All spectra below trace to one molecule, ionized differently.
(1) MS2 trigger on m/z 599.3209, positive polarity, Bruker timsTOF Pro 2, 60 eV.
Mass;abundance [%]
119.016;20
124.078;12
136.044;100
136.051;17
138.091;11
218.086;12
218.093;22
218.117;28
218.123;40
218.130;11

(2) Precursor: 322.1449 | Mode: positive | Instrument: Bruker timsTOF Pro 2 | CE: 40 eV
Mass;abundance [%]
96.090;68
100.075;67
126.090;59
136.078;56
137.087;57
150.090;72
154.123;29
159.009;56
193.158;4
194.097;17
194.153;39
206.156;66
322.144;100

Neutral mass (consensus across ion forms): 299.1568 from 599.3209 as [2M+H]+; 299.1557 from 322.1449 as [M+Na]+
Formula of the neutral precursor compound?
C15H25NO3S
Which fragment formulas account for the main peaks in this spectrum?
from the [2M+H]+ precursor, 218.086 C9H16NO3S+; 138.091 C8H12NO+; 136.044 C4H10NO2S+; 119.016 C4H7O2S+
Proposed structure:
C=CCCC(=O)N(C1CCCCC1)C1CCS(=O)(=O)C1
